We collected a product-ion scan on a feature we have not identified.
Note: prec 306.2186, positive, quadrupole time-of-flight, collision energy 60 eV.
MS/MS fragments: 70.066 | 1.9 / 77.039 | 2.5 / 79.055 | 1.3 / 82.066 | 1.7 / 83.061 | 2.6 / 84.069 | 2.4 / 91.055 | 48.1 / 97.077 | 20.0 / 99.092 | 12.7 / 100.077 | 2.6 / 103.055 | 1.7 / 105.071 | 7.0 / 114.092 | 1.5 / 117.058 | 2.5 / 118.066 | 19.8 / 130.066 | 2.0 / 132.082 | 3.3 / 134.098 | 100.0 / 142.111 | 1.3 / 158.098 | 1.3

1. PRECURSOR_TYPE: [M+H]+
2. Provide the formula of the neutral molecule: C17H27N3O2
3. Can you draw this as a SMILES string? c1ccccc1C(C(=O)N(C)C)N1CCN(CCOC)CC1
